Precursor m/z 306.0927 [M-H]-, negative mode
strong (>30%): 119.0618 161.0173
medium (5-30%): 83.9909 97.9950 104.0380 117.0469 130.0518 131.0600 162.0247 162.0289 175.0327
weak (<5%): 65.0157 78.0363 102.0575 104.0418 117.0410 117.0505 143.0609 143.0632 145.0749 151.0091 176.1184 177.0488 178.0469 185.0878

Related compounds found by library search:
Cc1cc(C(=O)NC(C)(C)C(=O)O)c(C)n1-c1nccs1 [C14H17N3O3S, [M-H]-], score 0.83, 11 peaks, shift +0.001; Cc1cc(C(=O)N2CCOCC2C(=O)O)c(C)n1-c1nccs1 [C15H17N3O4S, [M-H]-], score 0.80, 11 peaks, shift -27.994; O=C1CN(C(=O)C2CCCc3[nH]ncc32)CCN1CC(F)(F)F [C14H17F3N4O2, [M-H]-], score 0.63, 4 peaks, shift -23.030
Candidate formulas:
C12H11F2N7O (+2.2 ppm), C14H17N3O3S (+3.0 ppm), C8H19F2N3O5S (-4.5 ppm), C16H15F2NO3 (-6.6 ppm); 47 CHNOPSFCl formulas within 10 ppm
Neutral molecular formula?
C14H17N3O3S
Parent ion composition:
C14H16N3O3S-
Which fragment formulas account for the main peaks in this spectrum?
175.0327 C9H7N2S-, 161.0173 C8H5N2S-, 131.0600 C8H7N2-, 130.0518 C5H8NO3-, 119.0618 C7H7N2-, 117.0469 C7H5N2-, 83.9909 C3H2NS-
Output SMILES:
Cc1cc(C(=O)NCCCC(=O)O)c(C)n1-c1nccs1
Which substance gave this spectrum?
4-{[2,5-dimethyl-1-(1,3-thiazol-2-yl)-1H-pyrrol-3-yl]formamido}butanoic acid
Instrument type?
Bruker timsTOF Pro 2
CE:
60 eV
CCS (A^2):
180.8
